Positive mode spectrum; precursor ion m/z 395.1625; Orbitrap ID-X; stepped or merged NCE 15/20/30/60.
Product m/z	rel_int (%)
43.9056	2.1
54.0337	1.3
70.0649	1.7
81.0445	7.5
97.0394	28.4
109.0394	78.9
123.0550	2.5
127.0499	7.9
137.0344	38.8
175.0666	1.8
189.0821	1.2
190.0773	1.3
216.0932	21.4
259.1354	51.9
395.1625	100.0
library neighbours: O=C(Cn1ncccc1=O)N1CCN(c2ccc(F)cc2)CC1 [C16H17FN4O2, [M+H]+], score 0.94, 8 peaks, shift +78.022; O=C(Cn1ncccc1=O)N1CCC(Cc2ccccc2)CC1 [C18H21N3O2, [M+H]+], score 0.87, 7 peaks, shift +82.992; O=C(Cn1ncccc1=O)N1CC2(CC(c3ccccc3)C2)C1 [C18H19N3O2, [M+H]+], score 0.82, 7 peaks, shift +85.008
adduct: [M+H]+
candidate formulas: C20H19FN6O2 (-0.3 ppm), C9H22ClF3N10O2 (-4.0 ppm), C28H20F2 (+4.9 ppm); 70 CHNOPSFCl formulas within 5 ppm
formula: C20H19FN6O2
fragments: 259.1354 C14H16FN4+; 216.0932 C12H11FN3+; 137.0344 C6H5N2O2+; 109.0394 C5H5N2O+; 97.0394 C4H5N2O+
smiles: O=C(Cn1ncccc1=O)N1CCN(c2ncnc(-c3ccccc3)c2F)CC1
